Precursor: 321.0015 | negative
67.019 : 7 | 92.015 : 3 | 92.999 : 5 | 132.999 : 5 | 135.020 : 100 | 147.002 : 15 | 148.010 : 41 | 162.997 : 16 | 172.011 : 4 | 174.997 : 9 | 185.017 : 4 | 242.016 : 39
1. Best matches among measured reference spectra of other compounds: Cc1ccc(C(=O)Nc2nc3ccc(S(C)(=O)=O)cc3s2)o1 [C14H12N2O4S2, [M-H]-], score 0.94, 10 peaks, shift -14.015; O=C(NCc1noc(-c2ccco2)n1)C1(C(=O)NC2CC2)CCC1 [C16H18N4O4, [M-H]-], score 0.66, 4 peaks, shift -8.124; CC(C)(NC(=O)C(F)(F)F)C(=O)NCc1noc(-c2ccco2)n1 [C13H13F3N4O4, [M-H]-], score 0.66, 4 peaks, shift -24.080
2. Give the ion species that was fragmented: [M-H]-
3. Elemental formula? C13H10N2O4S2
4. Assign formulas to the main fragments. 242.016 C12H6N2O2S-; 174.997 C8H3N2OS-; 148.010 C7H4N2S-; 147.002 C7H3N2S-; 67.019 C4H3O-
5. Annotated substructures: amide, sulfone, benzene ring, furan, thiazole
6. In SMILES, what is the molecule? CS(=O)(=O)c1ccc2nc(NC(=O)c3ccco3)sc2c1
7. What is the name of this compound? N-(6-methanesulfonyl-1,3-benzothiazol-2-yl)furan-2-carboxamide
8. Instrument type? Bruker timsTOF Pro 2
9. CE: 60 eV
10. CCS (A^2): 171.8
